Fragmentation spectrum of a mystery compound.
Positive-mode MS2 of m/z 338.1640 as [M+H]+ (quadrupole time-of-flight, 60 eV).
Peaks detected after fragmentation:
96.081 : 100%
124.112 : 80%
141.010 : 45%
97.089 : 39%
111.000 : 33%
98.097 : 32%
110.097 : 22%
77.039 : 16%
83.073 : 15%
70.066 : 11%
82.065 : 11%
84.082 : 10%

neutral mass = 337.1557
diagnostic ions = 84.082 = tetrahydropyridinium (piperidine type), 77.039 = phenyl
formula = C17H24ClN3O2
groups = tertiary amine; urea; benzene ring; piperidine; aryl chloride
smiles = O=C1NCCN1C1CCCN(CCCOc2cccc(Cl)c2)C1
